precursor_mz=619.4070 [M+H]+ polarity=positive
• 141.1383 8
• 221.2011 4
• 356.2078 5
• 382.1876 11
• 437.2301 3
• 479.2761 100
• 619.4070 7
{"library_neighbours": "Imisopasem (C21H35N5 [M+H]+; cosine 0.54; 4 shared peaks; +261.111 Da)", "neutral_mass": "618.4006", "formula": "C34H50N8O3", "class": "Pteridines and derivatives", "smiles": "CCC1C(=O)N(C)c2cnc(Nc3ccc(C(=O)NC4CCC(N5CCN(CC6CC6)CC5)CC4)cc3OC)nc2N1C(C)C", "name": "Volasertib", "instrument": "Orbitrap ID-X", "collision_energy": "NCE 30"}
